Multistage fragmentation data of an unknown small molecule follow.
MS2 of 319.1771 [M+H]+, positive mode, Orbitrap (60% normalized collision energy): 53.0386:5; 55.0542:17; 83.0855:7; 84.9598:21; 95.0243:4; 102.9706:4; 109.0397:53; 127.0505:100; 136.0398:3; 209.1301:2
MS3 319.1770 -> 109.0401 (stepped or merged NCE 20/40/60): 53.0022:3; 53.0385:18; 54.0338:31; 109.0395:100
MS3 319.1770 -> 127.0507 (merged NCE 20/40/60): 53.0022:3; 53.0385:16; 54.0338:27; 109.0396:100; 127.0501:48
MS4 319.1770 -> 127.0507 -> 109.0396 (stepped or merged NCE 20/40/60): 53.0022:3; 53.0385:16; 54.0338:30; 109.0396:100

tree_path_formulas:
C16H23N4O3+ -(C11H18N2O2)-> C5H5N2O+
C16H23N4O3+ -(C11H16N2O)-> C5H7N2O2+ -(H2O)-> C5H5N2O+
- Anyone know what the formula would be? C16H22N4O3
- Elucidated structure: Cc1cc(C(=O)NC2CCC(=O)NC2=O)nn1C1CCCCC1
